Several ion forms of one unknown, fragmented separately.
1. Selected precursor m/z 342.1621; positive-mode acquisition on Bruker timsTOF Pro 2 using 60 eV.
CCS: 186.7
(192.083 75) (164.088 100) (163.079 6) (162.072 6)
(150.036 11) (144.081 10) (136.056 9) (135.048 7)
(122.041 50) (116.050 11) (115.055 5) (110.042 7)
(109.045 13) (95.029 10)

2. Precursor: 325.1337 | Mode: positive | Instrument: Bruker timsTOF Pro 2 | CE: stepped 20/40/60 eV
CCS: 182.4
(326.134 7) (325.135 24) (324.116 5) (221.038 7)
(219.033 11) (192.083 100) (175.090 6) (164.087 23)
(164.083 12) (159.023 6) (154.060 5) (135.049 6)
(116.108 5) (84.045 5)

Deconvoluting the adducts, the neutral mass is 341.1548 from 342.1621 as [M+H]+; 341.1530 from 325.1337 as [M+H-NH3]+.
Formula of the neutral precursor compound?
C19H20FN3O2
Which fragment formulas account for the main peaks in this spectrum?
from the [M+H]+ precursor, 192.083 C11H11FNO+; 164.088 C10H11FN+; 150.036 C8H5FNO+; 122.041 C7H5FN+; 109.045 C7H6F+
SMILES:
Cc1c(NC(=O)c2ccc(N3CCCC3)c(F)c2)cccc1C(N)=O
